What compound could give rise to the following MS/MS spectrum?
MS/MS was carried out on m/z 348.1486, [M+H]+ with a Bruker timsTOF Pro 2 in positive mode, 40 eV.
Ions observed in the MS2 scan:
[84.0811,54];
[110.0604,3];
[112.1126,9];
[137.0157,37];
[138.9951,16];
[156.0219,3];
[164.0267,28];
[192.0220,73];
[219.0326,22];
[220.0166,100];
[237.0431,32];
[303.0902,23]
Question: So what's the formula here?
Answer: C18H22ClN3O2
Question: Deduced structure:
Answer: CN(C)C1CCCC1NC(=O)Cc1coc(-c2ccc(Cl)cc2)n1
